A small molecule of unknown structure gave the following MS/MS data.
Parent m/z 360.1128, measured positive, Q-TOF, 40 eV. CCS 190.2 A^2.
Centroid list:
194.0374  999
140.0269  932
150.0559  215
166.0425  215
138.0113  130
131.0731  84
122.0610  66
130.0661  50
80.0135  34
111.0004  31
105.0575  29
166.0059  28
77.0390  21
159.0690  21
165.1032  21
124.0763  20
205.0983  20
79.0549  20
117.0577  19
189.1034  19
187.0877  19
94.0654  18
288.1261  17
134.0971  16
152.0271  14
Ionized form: [M+H]+
What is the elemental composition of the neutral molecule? C18H18ClN3O3
Write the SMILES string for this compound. O=C(NC1CCN(c2ccc(Cl)cc2)C1=O)c1onc2c1CCCC2
